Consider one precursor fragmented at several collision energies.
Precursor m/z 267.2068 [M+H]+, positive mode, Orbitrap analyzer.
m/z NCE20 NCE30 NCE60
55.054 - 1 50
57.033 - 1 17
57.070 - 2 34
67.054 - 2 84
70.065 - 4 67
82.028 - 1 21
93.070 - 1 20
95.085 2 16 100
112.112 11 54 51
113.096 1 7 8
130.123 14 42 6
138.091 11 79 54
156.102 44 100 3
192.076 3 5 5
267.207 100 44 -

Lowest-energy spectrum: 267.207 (C15H27N2O2+) on top. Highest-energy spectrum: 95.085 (C7H11+) on top.
Question: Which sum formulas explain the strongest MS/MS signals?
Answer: 156.102 C8H14NO2+; 138.091 C8H12NO+; 130.123 C7H16NO+; 112.112 C7H14N+; 95.085 C7H11+; 93.070 C7H9+; 82.028 C4H4NO+; 70.065 C4H8N+
Question: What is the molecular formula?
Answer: C15H26N2O2
Question: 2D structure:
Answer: CC1(C)CN(C(=O)NCC2=CCCCC2)CCC1O
